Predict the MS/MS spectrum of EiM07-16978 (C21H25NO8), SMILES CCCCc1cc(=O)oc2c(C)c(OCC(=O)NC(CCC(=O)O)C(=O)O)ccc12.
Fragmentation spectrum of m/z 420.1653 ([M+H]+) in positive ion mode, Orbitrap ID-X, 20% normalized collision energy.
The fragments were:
245.1166=100%
374.1593=52%
170.0444=44%
233.1166=40%
420.1653=38%
402.1548=34%
273.1118=33%
130.0498=8%
328.1540=8%
142.0496=7%
